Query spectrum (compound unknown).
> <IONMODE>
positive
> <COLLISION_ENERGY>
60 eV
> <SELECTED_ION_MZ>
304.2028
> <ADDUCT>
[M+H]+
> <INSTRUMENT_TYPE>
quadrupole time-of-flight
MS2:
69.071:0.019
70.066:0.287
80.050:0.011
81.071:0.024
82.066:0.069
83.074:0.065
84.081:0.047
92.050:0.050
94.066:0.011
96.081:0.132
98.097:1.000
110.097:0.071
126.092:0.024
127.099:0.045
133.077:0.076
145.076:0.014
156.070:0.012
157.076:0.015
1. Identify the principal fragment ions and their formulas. 133.077 C8H9N2+, 110.097 C7H12N+, 98.097 C6H12N+, 96.081 C6H10N+, 70.066 C4H8N+
2. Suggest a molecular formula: C17H25N3O2
3. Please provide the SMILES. COCC(O)CN1CCC(n2c(C)nc3ccccc32)CC1
